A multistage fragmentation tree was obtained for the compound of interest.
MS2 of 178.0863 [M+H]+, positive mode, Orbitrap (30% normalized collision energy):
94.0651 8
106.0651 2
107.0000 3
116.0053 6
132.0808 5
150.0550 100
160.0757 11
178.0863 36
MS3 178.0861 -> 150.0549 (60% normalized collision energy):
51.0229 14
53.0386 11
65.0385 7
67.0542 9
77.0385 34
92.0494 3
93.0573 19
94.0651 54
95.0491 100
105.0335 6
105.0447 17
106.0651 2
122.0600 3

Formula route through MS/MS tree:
C10H12NO2+ -(C2H4)-> C8H8NO2+
- Formula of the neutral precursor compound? C10H11NO2
- Elucidated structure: O=C(O)c1cccc2c1CCCN2
